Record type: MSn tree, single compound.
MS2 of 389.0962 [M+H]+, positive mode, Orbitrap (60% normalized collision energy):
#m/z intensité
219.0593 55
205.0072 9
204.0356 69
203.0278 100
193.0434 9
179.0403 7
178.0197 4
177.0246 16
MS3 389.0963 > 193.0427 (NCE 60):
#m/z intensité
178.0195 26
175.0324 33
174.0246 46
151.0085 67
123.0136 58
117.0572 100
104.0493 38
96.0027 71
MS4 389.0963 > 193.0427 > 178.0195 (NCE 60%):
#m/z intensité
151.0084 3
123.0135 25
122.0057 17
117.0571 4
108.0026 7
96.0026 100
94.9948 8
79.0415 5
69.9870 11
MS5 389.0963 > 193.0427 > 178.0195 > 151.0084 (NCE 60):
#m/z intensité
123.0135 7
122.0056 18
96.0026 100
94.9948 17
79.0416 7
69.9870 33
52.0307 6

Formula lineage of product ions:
C19H18FN2O4S+ -(C10H9FO3)-> C9H9N2OS+ -(CH3)-> C8H6N2OS+ -(CHN)-> C7H5NOS+
formula	C19H17FN2O4S
smiles	c1ccc(OC)c2nc(N3CC(OC(=O)COc4ccc(F)cc4)C3)sc12
